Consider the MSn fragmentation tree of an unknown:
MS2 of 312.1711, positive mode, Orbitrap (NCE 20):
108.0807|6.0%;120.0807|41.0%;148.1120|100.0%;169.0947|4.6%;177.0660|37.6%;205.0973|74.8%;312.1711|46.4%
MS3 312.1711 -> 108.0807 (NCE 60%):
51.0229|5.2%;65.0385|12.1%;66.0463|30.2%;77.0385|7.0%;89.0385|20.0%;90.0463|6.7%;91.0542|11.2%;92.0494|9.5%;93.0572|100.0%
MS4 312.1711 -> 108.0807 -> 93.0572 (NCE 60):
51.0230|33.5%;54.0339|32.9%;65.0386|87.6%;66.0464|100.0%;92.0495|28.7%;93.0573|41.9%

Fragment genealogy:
C18H22N3O2+ -(C11H12N2O2)-> C7H10N+ -(CH3)-> C6H7N+
adduct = [M+H]+
formula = C18H21N3O2
smiles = CN(CCCNc1cccc2c1NC(=O)CO2)c1ccccc1
